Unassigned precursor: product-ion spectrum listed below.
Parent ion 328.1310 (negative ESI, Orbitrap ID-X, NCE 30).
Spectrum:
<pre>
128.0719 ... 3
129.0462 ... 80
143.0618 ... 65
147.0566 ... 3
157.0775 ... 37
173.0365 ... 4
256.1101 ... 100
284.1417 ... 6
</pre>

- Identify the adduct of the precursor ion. [M-H]-
- What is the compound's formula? C17H19N3O4
- Give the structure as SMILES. C(=O)(O)CCN(C(=O)c1nccc2cccnc12)C1CCOCC1
